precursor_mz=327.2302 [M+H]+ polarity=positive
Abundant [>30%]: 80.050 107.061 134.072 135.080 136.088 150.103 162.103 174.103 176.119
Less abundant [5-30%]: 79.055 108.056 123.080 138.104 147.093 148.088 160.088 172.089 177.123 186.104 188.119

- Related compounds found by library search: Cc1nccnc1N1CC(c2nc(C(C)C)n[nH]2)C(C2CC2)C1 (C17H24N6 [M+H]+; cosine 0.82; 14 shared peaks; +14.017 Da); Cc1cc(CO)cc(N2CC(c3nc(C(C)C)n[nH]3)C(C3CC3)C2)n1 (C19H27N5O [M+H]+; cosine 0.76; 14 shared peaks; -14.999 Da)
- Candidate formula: C18H26N6
- What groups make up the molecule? pyrrolidine
- SMILES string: Cc1cnc(C)c(N2CC(c3nc(C(C)C)n[nH]3)C(C3CC3)C2)n1
- Instrument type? Bruker timsTOF Pro 2
- CE: 60 eV
- Collision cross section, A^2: 181.5
